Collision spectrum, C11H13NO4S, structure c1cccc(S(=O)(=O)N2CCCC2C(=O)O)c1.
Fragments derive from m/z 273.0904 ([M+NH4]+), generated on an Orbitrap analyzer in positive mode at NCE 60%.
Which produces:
51.023	2	C4H3+
53.038	6	C4H5+
70.065	3	C4H8N+
77.038	17	C6H5+
95.049	100
105.044	24
141.000	12	C6H5O2S+
157.011	5
